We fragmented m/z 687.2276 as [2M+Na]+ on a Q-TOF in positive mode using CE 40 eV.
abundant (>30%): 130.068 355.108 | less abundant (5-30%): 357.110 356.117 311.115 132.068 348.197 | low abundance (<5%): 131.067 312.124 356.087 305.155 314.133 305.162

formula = C17H20N2O3S
fragments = 355.108 C17H20N2NaO3S+; 130.068 C6H12NS+
smiles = Cc1nc(C(=O)OCCN2CCSCC2)c(-c2ccccc2)o1
name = 2-(thiomorpholin-4-yl)ethyl 2-methyl-5-phenyl-1,3-oxazole-4-carboxylate
